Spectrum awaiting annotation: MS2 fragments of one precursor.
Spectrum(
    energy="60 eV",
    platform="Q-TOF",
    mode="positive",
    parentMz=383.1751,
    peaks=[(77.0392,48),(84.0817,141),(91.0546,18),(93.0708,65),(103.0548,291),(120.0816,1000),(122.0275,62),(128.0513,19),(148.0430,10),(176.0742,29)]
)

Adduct [M+H]+ -> M = 383.1751 - 1.0073 = 382.1678 Da
Mass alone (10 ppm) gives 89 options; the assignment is C17H26N4O4S, error +0.9 ppm, RDBE 7.
Going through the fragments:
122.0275 C3H8NO2S+, loss of C14H19N3O2
120.0816 C8H10N+, loss of C9H17N3O4S; phenylalanine immonium
103.0548 C8H7+, loss of C9H20N4O4S
93.0708 C7H9+, loss of C10H18N4O4S
84.0817 C5H10N+, loss of C12H17N3O4S; tetrahydropyridinium (piperidine type)
77.0392 C6H5+, loss of C11H22N4O4S; phenyl
Bond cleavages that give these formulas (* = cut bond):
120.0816 *NC(*)Cc1ccccc1
103.0548 *C(*)Cc1ccccc1
93.0708 *Cc1ccccc1
84.0817 *C1CCN(*)CC1
On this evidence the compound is 2-(carbamoylamino)-N-[1-(ethanesulfonyl)piperidin-4-yl]-3-phenylpropanamide (C17H26N4O4S), SMILES CCS(=O)(=O)N1CCC(NC(=O)C(Cc2ccccc2)NC(N)=O)CC1.
